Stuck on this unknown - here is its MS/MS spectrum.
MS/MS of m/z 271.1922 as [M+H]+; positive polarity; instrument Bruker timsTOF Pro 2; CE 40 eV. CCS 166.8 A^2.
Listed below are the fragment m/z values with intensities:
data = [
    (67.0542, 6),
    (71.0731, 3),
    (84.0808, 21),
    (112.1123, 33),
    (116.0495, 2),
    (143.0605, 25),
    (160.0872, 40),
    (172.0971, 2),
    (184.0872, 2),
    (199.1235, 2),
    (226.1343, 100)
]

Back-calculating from [M+H]+, 271.1922 - 1.0073 yields a neutral mass of 270.1849 Da.
5 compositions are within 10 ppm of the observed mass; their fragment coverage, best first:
C16H22N4 +1.8 ppm, 99%
C13H23FN4O -2.5 ppm, 26%
C15H27ClN2 -5.0 ppm, 26%
C15H26O4 +6.7 ppm, 3%
Chosen: C16H22N4. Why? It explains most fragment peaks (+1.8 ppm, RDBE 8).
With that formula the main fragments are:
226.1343 C14H16N3+, loss of dimethylamine or ethylamine (C2H7N)
160.0872 C9H10N3+, loss of C7H13N
143.0605 C9H7N2+, loss of C7H16N2
112.1123 C7H14N+, loss of C9H9N3
84.0808 C5H10N+, loss of C11H13N3
67.0542 C5H7+, loss of C11H16N4
Compound: (1S,2S)-N1,N1-dimethyl-N2-(6-methylquinazolin-4-yl)cyclopentane-1,2-diamine. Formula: C16H22N4. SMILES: Cc1ccc2ncnc(NC3CCCC3N(C)C)c2c1.
